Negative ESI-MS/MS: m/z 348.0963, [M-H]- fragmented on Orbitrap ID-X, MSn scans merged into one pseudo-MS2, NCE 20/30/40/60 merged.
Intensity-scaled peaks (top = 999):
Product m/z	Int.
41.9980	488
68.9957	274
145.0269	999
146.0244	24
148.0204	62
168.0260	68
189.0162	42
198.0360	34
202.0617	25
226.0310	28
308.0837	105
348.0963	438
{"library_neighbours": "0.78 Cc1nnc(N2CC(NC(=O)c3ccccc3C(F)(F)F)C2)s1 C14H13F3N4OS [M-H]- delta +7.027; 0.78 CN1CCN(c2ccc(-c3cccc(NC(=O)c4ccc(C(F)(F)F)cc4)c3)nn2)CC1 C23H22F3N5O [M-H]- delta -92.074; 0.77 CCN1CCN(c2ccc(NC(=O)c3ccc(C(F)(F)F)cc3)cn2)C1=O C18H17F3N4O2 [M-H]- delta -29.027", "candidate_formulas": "C11H16FN5O7 (+0.6 ppm), C17H14F3N3O2 (-0.7 ppm), C11H24FNO6S2 (+1.9 ppm), C12H26ClFNO3PS (-2.2 ppm), C14H21ClFN3O2S (+2.5 ppm); 45 CHNOPSFCl formulas within 5 ppm", "formula": "C17H14F3N3O2", "fragments": "308.0837 C17H11FN3O2-, 148.0204 C8H3FNO-, 145.0269 C7H4F3-, 68.9957 CF3-, 41.9980 CNO-", "diagnostic_ions": "41.9980 = cyanate", "smiles": "Cn1nccc1-c1ccc(CNC(=O)c2ccccc2C(F)(F)F)o1"}
